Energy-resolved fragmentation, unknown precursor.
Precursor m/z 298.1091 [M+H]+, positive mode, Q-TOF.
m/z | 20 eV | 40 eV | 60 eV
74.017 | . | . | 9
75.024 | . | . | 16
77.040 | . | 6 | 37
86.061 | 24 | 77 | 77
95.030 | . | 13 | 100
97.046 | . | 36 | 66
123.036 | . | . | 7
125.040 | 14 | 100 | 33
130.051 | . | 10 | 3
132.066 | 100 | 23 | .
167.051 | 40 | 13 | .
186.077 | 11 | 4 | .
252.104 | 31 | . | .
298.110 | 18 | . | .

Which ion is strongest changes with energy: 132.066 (C5H10NO3+) at the low end, 95.030 (C6H4F+) at the high end.
Q: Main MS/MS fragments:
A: 252.104 C13H15FNO3+; 167.051 C9H8FO2+; 132.066 C5H10NO3+; 130.051 C5H8NO3+; 125.040 C7H6FO+; 97.046 C6H6F+; 95.030 C6H4F+; 86.061 C4H8NO+
Q: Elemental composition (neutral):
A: C14H16FNO5
Q: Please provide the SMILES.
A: O=C(O)C1COCCN1C(=O)CCOc1ccccc1F
Q: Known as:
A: 4-[3-(2-fluorophenoxy)propanoyl]morpholine-3-carboxylic acid
